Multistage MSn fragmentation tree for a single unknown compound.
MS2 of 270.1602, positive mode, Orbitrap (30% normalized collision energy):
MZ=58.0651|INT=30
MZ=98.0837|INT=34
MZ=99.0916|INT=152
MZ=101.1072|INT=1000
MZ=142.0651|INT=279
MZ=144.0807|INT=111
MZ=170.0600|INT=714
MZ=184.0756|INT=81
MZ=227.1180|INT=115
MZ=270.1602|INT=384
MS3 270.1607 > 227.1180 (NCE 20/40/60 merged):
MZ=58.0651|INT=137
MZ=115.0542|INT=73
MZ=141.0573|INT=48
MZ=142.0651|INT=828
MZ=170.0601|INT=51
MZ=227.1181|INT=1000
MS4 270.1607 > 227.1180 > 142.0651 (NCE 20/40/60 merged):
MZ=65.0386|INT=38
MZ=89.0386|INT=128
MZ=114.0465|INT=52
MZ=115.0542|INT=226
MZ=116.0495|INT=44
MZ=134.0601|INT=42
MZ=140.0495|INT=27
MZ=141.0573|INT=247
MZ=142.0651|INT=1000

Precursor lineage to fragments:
C16H20N3O+ -(C2H5N)-> C14H15N2O+ -(C4H7NO)-> C10H8N+
Which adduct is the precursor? [M+H]+
Formula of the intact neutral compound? C16H19N3O
Which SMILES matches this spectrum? CN1CCN(C(=O)Cc2cccc3ncccc23)CC1
